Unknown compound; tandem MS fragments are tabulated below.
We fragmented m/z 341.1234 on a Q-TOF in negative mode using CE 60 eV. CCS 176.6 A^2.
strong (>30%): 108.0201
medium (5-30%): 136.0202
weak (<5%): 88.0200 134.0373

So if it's [M-H]-, the molecule itself is 341.1234 + 1.0073 = 342.1307 Da.
Mass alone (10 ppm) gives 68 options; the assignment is C15H17F3N4O2, error +0.9 ppm, RDBE 8.
Top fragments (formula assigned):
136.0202 C7H3FNO-, loss of C8H13F2N3O
108.0201 C4H2N3O-, loss of C11H14F3NO
Explained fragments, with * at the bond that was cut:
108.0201 *C(=O)Nc1ccn(*)n1
Pretty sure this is N-(1-tert-butyl-1H-pyrazol-3-yl)-6-(2,2,2-trifluoroethoxy)pyridine-2-carboxamide, C15H17F3N4O2, SMILES CC(C)(C)n1ccc(NC(=O)c2cccc(OCC(F)(F)F)n2)n1.
